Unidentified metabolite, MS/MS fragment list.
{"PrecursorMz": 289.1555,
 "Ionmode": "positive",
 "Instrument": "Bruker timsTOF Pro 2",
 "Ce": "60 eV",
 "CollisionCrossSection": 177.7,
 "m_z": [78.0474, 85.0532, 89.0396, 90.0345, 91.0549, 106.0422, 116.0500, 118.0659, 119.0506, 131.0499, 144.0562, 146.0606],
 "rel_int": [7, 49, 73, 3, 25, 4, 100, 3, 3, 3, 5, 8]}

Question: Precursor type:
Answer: [M+H]+
Question: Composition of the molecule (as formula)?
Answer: C16H20N2O3
Question: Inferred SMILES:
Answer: CC1(C)COCCN1C(=O)COc1ccc(CC#N)cc1
